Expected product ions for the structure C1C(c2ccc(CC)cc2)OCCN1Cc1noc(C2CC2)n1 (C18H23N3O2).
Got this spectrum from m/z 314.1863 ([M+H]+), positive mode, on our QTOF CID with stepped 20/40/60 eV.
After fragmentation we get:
117.0709[9] C9H9+ | 119.0866[18] C9H11+ | 130.0664[23] C9H8N+ | 131.0790[12] | 144.0820[14] C10H10N+ | 158.0976[13] C11H12N+ | 174.0922[14] C11H12NO+ | 204.1396[100] C13H18NO+ | 229.1342[12] | 246.1611[26] C14H20N3O+ | 314.1871[20] C18H24N3O2+
